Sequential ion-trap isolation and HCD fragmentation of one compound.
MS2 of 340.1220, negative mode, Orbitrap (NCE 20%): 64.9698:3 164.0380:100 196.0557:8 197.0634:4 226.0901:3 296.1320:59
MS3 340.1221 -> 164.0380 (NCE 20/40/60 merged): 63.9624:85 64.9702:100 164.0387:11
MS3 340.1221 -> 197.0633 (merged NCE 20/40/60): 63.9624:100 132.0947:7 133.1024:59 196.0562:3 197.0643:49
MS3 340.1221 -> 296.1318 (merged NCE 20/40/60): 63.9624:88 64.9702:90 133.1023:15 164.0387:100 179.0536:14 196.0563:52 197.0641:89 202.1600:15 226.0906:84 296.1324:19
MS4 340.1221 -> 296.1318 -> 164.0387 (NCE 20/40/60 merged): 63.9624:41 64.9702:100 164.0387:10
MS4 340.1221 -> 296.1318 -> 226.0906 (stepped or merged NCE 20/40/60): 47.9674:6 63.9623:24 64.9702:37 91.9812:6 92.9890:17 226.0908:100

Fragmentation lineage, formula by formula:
C16H22NO5S- -(C11H12O2)-> C5H10NO3S-
C16H22NO5S- -(C6H9NO3)-> C10H13O2S-
C16H22NO5S- -(CO2)-> C15H22NO3S- -(C10H12)-> C5H10NO3S-
C16H22NO5S- -(CO2)-> C15H22NO3S- -(C4H6O)-> C11H16NO2S-
Question: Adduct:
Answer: [M-H]-
Question: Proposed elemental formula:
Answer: C16H23NO5S
Question: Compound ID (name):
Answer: 2-{2,4,6-trimethyl-3-[methyl(oxolan-3-yl)sulfamoyl]phenyl}acetic acid
Question: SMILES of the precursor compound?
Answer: Cc1cc(C)c(S(=O)(=O)N(C)C2CCOC2)c(C)c1CC(=O)O
